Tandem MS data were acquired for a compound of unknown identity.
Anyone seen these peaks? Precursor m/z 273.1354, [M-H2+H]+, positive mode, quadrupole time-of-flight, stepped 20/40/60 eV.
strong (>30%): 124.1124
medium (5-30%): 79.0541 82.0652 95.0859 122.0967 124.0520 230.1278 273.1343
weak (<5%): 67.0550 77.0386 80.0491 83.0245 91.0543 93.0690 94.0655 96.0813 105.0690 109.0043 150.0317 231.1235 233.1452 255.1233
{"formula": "C14H18N4O2", "smiles": "Cc1nc(-c2noc(C34CCCCC3NCC4)n2)co1"}
